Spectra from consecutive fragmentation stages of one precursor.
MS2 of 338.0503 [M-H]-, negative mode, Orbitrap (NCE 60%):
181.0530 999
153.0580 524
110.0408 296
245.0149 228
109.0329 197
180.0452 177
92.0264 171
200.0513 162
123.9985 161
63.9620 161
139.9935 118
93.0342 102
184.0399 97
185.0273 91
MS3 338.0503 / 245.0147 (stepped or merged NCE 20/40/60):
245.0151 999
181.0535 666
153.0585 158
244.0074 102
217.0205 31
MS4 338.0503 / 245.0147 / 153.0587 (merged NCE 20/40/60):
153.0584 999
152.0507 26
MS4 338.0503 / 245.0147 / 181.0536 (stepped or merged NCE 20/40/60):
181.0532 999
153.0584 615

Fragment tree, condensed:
C15H13FNO5S-, minus C3H6FO2 gives C12H7NO3S-
formula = C15H14FNO5S
smiles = CCOc1cccc(S(=O)(=O)Nc2ccc(C(=O)O)cc2F)c1
